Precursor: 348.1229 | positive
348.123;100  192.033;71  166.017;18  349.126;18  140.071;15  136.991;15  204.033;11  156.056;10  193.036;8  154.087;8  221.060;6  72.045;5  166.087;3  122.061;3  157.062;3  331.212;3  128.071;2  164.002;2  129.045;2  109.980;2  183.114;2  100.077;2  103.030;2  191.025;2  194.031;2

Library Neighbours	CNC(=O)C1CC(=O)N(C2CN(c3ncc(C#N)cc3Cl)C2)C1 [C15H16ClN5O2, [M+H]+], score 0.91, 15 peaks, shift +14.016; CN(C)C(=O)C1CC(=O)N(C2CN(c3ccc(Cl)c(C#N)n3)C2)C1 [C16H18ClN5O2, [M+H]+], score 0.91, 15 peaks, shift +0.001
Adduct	[M+H]+
Neutral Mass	347.1149
Formula	C16H18ClN5O2
Precursor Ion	C16H19ClN5O2+
Fragments	204.033 C10H7ClN3+, 192.033 C9H7ClN3+, 166.017 C7H5ClN3+, 156.056 C9H6N3+, 154.087 C8H12NO2+, 140.071 C7H10NO2+, 136.991 C6H2ClN2+, 72.045 C3H6NO+
Smiles	c1(C#N)cnc(N2CC(N3CC(C(=O)N(C)C)CC3=O)C2)c(Cl)c1
Instrument	Bruker timsTOF Pro 2
Collision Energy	20/40/60 eV combined
Ccs	174.6
